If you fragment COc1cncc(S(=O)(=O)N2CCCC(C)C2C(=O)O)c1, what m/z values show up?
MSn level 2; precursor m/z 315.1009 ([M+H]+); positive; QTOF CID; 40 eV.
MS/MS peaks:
| m/z | rel. int. |
|---|---|
| 80.051 | 9 |
| 82.066 | 24 |
| 95.037 | 4 |
| 96.082 | 76 |
| 97.053 | 4 |
| 98.061 | 13 |
| 98.097 | 35 |
| 108.045 | 27 |
| 109.053 | 100 |
| 114.092 | 7 |
| 125.048 | 6 |
| 126.056 | 41 |
| 142.087 | 60 |
| 174.022 | 12 |
| 269.097 | 6 |
| 315.101 | 5 |
